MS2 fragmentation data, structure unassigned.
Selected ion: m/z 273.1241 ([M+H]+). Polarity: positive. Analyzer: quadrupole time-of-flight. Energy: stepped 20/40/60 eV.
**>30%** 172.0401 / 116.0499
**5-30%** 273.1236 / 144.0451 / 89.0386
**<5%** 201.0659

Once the [M+H]+ adduct is accounted for, M = 273.1241 - 1.0073 = 272.1168 Da.
Entry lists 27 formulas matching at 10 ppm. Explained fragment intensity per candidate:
C8H16N8OS +0.2 ppm, 94%
C15H16N2O3 +2.7 ppm, 100%
C10H17ClN6O +5.8 ppm, 71%
C9H17N6O2P +6.5 ppm, 96%
C8H13FN8O2 +8.4 ppm, 100%
Tie-break: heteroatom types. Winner C15H16N2O3 (+2.7 ppm, RDBE 9); runner-up C8H13FN8O2 needs more element kinds.
Peak-by-peak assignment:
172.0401 C10H6NO2+, loss of C5H11NO
144.0451 C9H6NO+, loss of C6H11NO2
116.0499 C8H6N+, loss of C7H11NO3
We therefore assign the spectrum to COCC1CCN1C(=O)c1cccc2ccc(O)nc12, a compound of formula C15H16N2O3.
